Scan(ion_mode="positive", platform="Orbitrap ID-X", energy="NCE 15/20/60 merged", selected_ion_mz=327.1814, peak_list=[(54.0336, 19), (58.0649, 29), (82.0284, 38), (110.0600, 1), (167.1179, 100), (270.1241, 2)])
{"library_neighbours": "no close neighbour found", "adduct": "[M+H]+", "neutral_mass": "326.1743", "candidate_formulas": "C18H22N4O2 (-0.5 ppm), C9H24FN8O2P (-0.8 ppm), C13H22F4N4O (+3.5 ppm), C17H26O6 (+3.6 ppm), C11H19FN10O (+4.3 ppm); 17 CHNOPSFCl formulas within 5 ppm", "formula": "C18H22N4O2", "name": "[(3-ethyl-1,2-oxazol-4-yl)methyl](methyl){1-[5-(3-methylphenyl)-1,3,4-oxadiazol-2-yl]ethyl}amine", "smiles": "CCc1nocc1CN(C)C(C)c1nnc(-c2cccc(C)c2)o1"}
